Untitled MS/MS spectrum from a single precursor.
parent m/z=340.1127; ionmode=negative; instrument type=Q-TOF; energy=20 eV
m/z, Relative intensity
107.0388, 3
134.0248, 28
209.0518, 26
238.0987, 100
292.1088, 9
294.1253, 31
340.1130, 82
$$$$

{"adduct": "[M-H]-", "precursor_ion": "C18H18N3O2S-", "formula": "C18H19N3O2S", "rdbe": "11", "smiles": "CSC(C)C(=O)Nc1cccc(OCc2cn3ccccc3n2)c1"}
